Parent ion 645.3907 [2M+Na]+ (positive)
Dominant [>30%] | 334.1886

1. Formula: C19H25N3O
2. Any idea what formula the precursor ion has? C38H50N6NaO2+
3. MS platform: Bruker timsTOF Pro 2
4. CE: 60 eV
5. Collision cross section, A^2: 270.1
